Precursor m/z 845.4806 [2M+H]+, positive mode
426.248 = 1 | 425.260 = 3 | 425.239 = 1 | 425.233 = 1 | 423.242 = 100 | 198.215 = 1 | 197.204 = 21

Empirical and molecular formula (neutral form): C21H34N4O3S. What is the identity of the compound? 4-(cyclohexylmethyl)-N-[1-(3-sulfamoylphenyl)ethyl]-1,4-diazepane-1-carboxamide. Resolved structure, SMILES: CC(NC(=O)N1CCCN(CC2CCCCC2)CC1)c1cccc(S(N)(=O)=O)c1. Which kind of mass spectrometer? Bruker timsTOF Pro 2. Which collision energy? 40 eV.
